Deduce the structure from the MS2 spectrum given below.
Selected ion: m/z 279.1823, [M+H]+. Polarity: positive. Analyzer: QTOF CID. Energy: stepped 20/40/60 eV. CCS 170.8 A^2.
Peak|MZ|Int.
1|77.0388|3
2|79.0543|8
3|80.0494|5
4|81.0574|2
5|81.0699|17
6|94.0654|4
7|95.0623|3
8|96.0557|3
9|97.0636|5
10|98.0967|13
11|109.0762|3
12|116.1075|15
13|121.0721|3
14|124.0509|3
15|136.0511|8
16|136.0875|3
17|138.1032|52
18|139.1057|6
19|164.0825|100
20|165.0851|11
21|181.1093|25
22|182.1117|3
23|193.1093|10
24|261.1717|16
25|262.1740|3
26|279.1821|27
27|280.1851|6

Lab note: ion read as [M+H]+, so M = 279.1823 - 1.0073 = 278.1750 Da.
Mass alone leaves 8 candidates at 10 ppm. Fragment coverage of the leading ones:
C11H23FN4O3 -1.4 ppm, 22%
C14H22N4O2 +2.7 ppm, 90%
C9H23ClN8 +5.8 ppm, 56%
C11H26N4O2S -9.4 ppm, 17%
m/z 261.1717 unexplained by C9H23ClN8; explained by C14H22N4O2 as C14H21N4O+.
Most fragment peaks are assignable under C14H22N4O2, so it is kept (+2.7 ppm, RDBE 6).
Identify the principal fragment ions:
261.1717 C14H21N4O+, loss of water (H2O)
181.1093 C8H13N4O+, loss of C6H10O
164.0825 C8H10N3O+, loss of C6H13NO
138.1032 C7H12N3+, loss of C7H11NO2
81.0699 C6H9+, loss of C8H14N4O2
Rough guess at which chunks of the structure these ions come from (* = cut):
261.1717 *C1CCCC1CNC(=O)Nc1cc(C2CC2)n(C)n1
181.1093 *NC(=O)Nc1cc(C2CC2)n(C)n1
164.0825 *C(=O)Nc1cc(C2CC2)n(C)n1
138.1032 *Nc1cc(C2CC2)n(C)n1
These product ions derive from Cn1nc(NC(=O)NCC2CCCC2O)cc1C1CC1, molecular formula C14H22N4O2.
